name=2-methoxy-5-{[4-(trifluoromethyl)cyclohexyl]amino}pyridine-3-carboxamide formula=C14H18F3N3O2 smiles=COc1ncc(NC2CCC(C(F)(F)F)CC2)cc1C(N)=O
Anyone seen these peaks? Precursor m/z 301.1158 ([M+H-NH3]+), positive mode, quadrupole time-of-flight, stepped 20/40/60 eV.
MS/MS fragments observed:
large at m/z 301.1181, 147.0559.
medium at m/z 258.0982, 243.1101, 202.0819, 119.0614, 111.0598, 93.0455.
CCS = 167.7
